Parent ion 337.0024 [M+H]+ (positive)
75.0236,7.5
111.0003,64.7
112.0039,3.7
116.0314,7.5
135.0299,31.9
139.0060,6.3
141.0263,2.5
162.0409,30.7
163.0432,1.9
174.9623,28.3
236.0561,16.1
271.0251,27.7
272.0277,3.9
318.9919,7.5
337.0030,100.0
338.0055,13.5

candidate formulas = C12H8ClF3N2O2S (+1.2 ppm), C14H6ClF5O2 (-7.5 ppm), C18H6ClFN2S (+8.0 ppm), C13H7ClFN4O2P (-8.3 ppm), C8H4F3N6O4P (-9.7 ppm); 114 CHNOPSFCl formulas within 10 ppm
formula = C12H8ClF3N2O2S
precursor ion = C12H9ClF3N2O2S+
fragments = 318.9919 C12H7ClF3N2OS+, 174.9623 C6H4ClO2S+
rdbe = 8
smiles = O=S(=O)(Nc1cc(C(F)(F)F)ccn1)c1ccc(Cl)cc1
instrument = Bruker timsTOF Pro 2
collision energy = stepped 20/40/60 eV
ccs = 167.9
